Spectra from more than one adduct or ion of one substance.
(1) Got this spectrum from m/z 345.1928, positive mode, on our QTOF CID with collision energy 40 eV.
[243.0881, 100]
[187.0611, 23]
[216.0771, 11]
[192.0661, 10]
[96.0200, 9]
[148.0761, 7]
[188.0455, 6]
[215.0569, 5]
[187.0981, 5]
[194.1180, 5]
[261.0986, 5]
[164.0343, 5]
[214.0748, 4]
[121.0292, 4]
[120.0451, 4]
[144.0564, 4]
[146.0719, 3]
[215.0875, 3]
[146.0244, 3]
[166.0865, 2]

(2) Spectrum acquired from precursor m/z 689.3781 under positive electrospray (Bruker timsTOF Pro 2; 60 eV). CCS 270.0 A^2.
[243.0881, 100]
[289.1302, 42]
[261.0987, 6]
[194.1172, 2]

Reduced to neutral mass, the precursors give 344.1855 from 345.1928 as [M+H]+; 344.1854 from 689.3781 as [2M+H]+.
1. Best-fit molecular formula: C18H24N4O3
2. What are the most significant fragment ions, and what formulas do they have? from the [M+H]+ precursor, 243.0881 C12H11N4O2+; 192.0661 C10H10NO3+; 187.0981 C10H11N4+; 148.0761 C9H10NO+; 96.0200 C3H2N3O+
3. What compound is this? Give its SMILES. CCOC(=O)c1cccc(N(CC)C(=O)c2ncn(C(C)(C)C)n2)c1
